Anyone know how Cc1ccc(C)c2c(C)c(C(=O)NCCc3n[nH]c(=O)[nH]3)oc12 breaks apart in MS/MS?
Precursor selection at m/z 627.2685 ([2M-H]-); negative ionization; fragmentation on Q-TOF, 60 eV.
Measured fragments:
medium (5-30%): [98.0361 110.0362 159.0814]
large (>30%): [153.0417 313.1314]
